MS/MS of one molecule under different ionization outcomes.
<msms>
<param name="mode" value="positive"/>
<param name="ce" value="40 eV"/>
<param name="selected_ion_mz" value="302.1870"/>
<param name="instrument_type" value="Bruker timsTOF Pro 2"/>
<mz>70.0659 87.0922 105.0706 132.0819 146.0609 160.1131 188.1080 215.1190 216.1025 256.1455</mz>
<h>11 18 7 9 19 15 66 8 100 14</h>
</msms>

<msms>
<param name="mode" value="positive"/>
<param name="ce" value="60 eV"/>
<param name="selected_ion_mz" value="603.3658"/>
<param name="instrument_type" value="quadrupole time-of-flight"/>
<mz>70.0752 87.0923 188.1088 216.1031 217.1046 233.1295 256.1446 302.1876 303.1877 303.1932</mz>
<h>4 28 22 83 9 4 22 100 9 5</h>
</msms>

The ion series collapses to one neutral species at 301.1797 from 302.1870 as [M+H]+; 301.1793 from 603.3658 as [2M+H]+.
Identify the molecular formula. C17H23N3O2. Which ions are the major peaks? from the [M+H]+ precursor, 216.1025 C13H14NO2+; 188.1080 C12H14NO+; 160.1131 C11H14N+; 146.0609 C9H8NO+; 87.0922 C4H11N2+. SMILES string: Cc1ccc(N2CCC(C(=O)N3CCC(N)C3)C2=O)cc1C. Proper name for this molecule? 3-(3-aminopyrrolidine-1-carbonyl)-1-(3,4-dimethylphenyl)pyrrolidin-2-one.
